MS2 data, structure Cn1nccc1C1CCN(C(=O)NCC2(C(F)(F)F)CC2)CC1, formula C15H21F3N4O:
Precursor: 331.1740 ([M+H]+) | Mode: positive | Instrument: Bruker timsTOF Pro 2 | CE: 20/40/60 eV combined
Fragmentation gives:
83.0608 4
84.0813 28
95.0611 10
103.0358 3
109.0764 2
121.0768 7
149.1077 8
164.0823 9
166.1343 55
192.1136 100
311.1683 4
331.1744 58
